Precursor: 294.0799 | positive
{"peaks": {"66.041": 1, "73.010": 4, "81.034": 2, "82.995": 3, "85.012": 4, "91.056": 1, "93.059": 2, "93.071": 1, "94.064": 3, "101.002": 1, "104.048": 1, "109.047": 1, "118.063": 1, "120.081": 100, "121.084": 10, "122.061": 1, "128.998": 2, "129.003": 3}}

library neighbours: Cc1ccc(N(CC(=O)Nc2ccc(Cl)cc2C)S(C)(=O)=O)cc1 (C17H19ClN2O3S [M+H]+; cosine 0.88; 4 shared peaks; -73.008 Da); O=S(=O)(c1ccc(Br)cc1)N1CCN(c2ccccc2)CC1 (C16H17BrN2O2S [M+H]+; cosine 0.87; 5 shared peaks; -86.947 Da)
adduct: [M+H-CH3OH]+
neutral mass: 325.0984
candidate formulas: C15H19NO5S (+1.4 ppm), C7H19Cl2F2N7O (-2.4 ppm), C10H19F4NO4S (+5.4 ppm); 58 CHNOPSFCl formulas within 10 ppm
formula: C15H19NO5S
precursor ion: C14H16NO4S+
smiles: COC(=O)C(c1ccccc1)N(C)C(=O)C1CCS(=O)(=O)C1
name: methyl 2-[1-(1,1-dioxo-1lambda6-thiolan-3-yl)-N-methylformamido]-2-phenylacetate
instrument: Bruker timsTOF Pro 2
collision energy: 60 eV
ccs: 163.3
